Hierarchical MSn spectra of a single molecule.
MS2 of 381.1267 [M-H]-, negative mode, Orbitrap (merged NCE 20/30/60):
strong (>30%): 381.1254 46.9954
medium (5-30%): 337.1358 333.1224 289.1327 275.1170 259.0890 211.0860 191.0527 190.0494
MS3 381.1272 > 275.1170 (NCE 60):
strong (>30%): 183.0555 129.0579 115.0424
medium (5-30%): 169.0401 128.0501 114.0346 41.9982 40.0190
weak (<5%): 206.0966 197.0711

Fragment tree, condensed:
C21H21N2O3S- -(C3H6O2S)-> C18H15N2O-
1. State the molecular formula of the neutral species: C21H22N2O3S
2. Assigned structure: CSCCC(NC(=O)c1ccc2ccn(Cc3ccccc3)c2c1)C(=O)O
